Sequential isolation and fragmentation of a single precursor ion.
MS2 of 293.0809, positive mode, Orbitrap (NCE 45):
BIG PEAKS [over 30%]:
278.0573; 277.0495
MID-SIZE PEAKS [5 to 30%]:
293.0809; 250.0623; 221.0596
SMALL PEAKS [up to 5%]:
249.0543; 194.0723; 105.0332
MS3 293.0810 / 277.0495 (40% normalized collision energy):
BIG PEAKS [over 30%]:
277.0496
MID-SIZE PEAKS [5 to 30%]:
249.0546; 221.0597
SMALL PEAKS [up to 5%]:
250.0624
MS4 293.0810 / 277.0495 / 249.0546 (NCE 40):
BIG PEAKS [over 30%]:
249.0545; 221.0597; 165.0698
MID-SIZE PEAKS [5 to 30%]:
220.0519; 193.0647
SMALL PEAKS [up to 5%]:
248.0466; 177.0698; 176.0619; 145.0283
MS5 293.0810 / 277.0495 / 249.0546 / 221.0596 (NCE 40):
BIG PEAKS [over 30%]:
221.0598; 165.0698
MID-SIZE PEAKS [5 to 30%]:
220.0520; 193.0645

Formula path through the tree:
C18H13O4+, minus CH4 gives C17H9O4+, minus CO gives C16H9O3+, minus CO gives C15H9O2+
{"adduct": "[M+H]+", "formula": "C18H12O4", "np_class": "Shikimates and Phenylpropanoids > Flavonoids > Flavonols", "name": "Karanjin", "smiles": "O=c1c(OC)c(-c2ccccc2)oc2c1ccc1occc12", "reported_from": "Pongamia pinnata, Lonchocarpus heptaphyllus, Millettia pulchra and others"}
